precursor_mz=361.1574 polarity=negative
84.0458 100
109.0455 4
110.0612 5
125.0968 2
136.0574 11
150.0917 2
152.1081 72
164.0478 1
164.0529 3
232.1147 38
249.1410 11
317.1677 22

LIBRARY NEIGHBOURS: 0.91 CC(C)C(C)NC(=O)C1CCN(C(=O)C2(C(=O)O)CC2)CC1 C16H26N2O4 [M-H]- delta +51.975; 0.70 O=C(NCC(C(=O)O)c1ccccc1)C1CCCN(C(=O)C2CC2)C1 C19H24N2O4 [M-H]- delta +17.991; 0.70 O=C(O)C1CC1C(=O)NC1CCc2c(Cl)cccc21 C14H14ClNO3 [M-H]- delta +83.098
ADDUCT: [M-H]-
FORMULA: C19H23FN2O4
FRAGMENTS: 232.1147 C14H15FNO-; 152.1081 C9H14NO-; 84.0458 C4H6NO-
RDBE: 9
SMILES: Cc1ccc(CNC(=O)C2CCN(C(=O)C3(C(=O)O)CC3)CC2)cc1F
NAME: 1-(4-{[(3-fluoro-4-methylphenyl)methyl]carbamoyl}piperidine-1-carbonyl)cyclopropane-1-carboxylic acid
INSTRUMENT: Bruker timsTOF Pro 2
COLLISION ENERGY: 40 eV
CCS: 186.1
